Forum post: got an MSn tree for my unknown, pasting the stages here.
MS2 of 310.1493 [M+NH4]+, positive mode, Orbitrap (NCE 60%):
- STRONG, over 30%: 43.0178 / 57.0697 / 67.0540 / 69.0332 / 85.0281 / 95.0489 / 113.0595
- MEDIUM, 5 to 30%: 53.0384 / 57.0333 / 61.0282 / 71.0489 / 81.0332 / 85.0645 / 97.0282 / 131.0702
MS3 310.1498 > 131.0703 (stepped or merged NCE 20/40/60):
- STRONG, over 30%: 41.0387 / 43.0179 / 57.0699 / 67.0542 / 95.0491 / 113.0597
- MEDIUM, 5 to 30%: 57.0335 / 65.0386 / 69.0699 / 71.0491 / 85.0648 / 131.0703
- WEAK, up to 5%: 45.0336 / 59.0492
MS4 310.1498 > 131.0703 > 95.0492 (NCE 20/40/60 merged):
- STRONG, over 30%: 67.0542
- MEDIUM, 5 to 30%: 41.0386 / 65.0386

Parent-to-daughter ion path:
C12H24NO8+ -(C6H13NO5)-> C6H11O3+ -(H4O2)-> C6H7O+
Q: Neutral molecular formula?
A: C12H20O8
Q: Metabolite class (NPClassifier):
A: Terpenoids / Monoterpenoids
Q: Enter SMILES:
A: CC1(C)COC(=O)C1OC1OC(CO)C(O)C(O)C1O
Q: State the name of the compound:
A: Pantoyl lactone glucoside
Q: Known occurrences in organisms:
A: Lygodium japonicum
